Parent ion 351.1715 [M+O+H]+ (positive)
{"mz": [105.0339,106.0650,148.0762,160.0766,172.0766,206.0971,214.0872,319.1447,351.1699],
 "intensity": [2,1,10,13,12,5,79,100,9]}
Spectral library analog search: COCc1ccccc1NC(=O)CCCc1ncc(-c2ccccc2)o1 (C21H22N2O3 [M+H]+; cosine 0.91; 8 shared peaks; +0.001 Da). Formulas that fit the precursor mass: C9H25F2N6O3P (-0.2 ppm), C13H24ClFN6O (+2.7 ppm), C15H24F2N2O4 (-3.3 ppm); 38 CHNOPSFCl formulas within 10 ppm. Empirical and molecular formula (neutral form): C15H24F2N2O4. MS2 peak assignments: 319.1447 C14H21F2N2O4+, 214.0872 C10H13FNO3+, 206.0971 C12H13FNO+, 172.0766 C8H11FNO2+, 160.0766 C7H11FNO2+. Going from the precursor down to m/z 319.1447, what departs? CH4O. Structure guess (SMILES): CNC(=O)CC1(O)CCCN(C(=O)C(F)(F)C2(O)CCCC2)C1. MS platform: Bruker timsTOF Pro 2. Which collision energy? 20 eV. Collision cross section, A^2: 192.5.
